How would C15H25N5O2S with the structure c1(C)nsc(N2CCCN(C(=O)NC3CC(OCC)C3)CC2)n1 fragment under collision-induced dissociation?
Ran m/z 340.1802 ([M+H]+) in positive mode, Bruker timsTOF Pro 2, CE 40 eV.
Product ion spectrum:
115.0331 158
128.0290 122 C4H6N3S+
141.0493 107 C6H9N2S+
142.0442 311 C5H8N3S+
156.0598 703 C6H10N3S+
197.0496 519 C7H9N4OS+
199.1020 999 C8H15N4S+
225.0810 558 C9H13N4OS+
